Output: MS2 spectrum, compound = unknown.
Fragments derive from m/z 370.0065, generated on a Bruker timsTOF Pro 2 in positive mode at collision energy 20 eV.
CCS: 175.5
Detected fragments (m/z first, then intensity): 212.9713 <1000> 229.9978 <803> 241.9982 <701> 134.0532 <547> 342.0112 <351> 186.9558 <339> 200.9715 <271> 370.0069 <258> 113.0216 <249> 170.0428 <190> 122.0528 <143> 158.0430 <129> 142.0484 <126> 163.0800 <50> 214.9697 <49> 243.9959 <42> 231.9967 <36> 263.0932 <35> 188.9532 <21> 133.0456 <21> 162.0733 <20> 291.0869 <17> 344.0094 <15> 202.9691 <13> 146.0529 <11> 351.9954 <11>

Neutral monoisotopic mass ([M+H]+): 370.0065 - 1.0073 = 368.9992 Da
Allowing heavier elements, C13H12BrF4NO2 fits at +1.3 ppm (RDBE 6).
Given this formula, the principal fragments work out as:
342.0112 C12H13BrF4NO+, loss of carbon monoxide (CO)
229.9978 C9H10BrFN+, loss of C4H3F3O2
212.9713 C9H7BrF+, loss of C4H6F3NO2
200.9715 C8H7BrF+, loss of C5H6F3NO2
186.9558 C7H5BrF+, loss of C6H8F3NO2
170.0428 C5H7F3NO2+, loss of C8H6BrF
113.0216 C3H4F3O+, loss of C10H9BrFNO
Answer: N-[(1R,2S)-2-(4-bromo-3-fluorophenyl)cyclopropyl]-2-(2,2,2-trifluoroethoxy)acetamide; C13H12BrF4NO2; O=C(COCC(F)(F)F)NC1CC1c1ccc(Br)c(F)c1
Some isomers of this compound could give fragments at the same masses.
